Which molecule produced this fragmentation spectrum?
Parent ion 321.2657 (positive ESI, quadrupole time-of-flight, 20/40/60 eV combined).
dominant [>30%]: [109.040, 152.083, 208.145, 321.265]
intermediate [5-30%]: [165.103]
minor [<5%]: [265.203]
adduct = [M+H]+
neutral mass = 320.2576
precursor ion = C18H33N4O+
fragments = 265.203 C14H25N4O+, 208.145 C11H18N3O+, 165.103 C9H13N2O+, 152.083 C7H10N3O+, 109.040 C5H5N2O+
neutral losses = C4H8 (butene) to 265.203
formula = C18H32N4O
rdbe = 5
groups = amide; secondary amine; pyrazole
smiles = n1(C(C)(C)C)ncc(C(=O)NCCNC2CCCCCC2)c1C
name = 1-tert-butyl-N-[2-(cycloheptylamino)ethyl]-5-methyl-1H-pyrazole-4-carboxamide
